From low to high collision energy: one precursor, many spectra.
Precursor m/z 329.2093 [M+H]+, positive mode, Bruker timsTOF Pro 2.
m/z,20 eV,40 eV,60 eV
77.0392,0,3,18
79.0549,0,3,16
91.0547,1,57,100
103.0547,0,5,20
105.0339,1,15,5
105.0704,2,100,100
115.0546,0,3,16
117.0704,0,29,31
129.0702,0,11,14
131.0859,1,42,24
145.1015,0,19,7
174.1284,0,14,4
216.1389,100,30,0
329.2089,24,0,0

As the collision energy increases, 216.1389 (C14H18NO+) gives way to 105.0704 (C8H9+) as the dominant ion.
FRAGMENTS: 216.1389 C14H18NO+, 174.1284 C12H16N+, 145.1015 C11H13+, 131.0859 C10H11+, 129.0702 C10H9+, 117.0704 C9H9+, 115.0546 C9H7+, 105.0704 C8H9+
FORMULA: C17H24N6O
SMILES: Cn1nnc(CNC(=O)N2CCCC(C)(c3ccccc3)CC2)n1
